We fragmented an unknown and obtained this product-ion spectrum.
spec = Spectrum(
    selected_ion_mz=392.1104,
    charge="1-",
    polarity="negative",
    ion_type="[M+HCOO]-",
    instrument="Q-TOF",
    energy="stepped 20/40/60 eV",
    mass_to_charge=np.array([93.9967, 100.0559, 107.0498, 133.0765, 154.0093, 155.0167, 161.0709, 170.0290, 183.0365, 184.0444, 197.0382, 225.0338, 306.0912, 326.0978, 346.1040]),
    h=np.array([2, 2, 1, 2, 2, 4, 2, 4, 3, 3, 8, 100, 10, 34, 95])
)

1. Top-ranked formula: C14H19F2N3O3S
2. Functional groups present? sulfonamide; urea; benzene ring; pyrrolidine
3. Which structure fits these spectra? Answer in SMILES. CNS(=O)(=O)c1cccc(CNC(=O)N2CCCC2C(F)F)c1
